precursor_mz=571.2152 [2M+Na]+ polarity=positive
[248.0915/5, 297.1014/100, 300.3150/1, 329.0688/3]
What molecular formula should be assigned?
C15H15FN2O2
What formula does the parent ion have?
C30H30F2N4NaO4+
Instrument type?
Bruker timsTOF Pro 2
Collision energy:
20 eV
CCS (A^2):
226.8
